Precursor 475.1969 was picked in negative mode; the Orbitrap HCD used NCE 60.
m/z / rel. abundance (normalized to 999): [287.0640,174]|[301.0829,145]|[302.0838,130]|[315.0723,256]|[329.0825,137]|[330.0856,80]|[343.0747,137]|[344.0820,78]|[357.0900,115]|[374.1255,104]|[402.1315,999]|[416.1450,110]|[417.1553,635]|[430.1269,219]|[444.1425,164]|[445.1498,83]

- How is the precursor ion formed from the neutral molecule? [M-H]-
- Suggest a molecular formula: C26H28N4O5
- Looking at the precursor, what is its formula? C26H27N4O5-
- SMILES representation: c1c(-c2cc(C(=O)NCCCOC)c3c(-c4ccc(OC)cc4)[nH]nc3n2)ccc(OC)c1OC
